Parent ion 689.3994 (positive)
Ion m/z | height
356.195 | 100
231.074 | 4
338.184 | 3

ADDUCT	[2M+Na]+
FORMULA	C18H27N3O3
RDBE	7
SMILES	O=C(NCC1(O)CCCCCC1)c1cc(N2CCOCC2)ccn1
INSTRUMENT	Bruker timsTOF Pro 2
COLLISION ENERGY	stepped 20/40/60 eV
CCS	269.6
